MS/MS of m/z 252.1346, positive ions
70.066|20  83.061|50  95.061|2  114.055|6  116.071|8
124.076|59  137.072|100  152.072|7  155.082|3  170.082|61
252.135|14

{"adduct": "[M+H]+", "candidate_formulas": "C12H17N3O3 (+1.3 ppm), C7H18ClN7O (+4.7 ppm), C10H22NO4P (-5.3 ppm), C10H14FN7 (-8.6 ppm), C12H17F4N (-9.5 ppm); 9 CHNOPSFCl formulas within 10 ppm", "formula": "C12H17N3O3", "precursor_ion": "C12H18N3O3+", "fragments": "170.082 C8H12NO3+; 137.072 C7H9N2O+; 124.076 C7H10NO+", "diagnostic_ions": "70.066 = pyrrolinium (proline/pyrrolidine immonium)", "groups": "carboxylic acid; amide; pyrrolidine; pyrazole", "smiles": "Cc1cnn(CCC(=O)N2CCCC2C(=O)O)c1", "instrument": "Bruker timsTOF Pro 2", "collision_energy": "stepped 20/40/60 eV", "ccs": "154.8"}
